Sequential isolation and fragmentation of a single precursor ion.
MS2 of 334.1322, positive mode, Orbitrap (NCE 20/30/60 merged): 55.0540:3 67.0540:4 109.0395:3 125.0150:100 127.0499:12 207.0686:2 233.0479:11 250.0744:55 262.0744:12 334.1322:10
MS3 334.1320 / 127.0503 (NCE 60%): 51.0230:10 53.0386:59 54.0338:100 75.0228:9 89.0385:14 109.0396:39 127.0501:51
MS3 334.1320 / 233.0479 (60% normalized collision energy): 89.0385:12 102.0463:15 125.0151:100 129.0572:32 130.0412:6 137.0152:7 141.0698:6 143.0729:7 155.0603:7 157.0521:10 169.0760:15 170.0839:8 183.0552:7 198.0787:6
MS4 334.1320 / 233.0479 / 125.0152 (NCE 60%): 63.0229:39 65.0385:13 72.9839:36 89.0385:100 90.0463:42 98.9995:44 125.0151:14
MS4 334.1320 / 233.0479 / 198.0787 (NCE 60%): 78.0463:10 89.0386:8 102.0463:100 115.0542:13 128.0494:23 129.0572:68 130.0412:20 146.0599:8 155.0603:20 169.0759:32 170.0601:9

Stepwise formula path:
C17H21ClN3O2+, minus C5H11NO gives C12H10ClN2O+, minus C5H4N2O gives C7H6Cl+
C17H21ClN3O2+, minus C5H11NO gives C12H10ClN2O+, minus Cl gives C12H10N2O+
Determine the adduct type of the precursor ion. [M+H]+. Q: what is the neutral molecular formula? C17H20ClN3O2. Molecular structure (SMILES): Cc1cc(C(=O)NCc2ccccc2Cl)n(C2CCOCC2)n1.
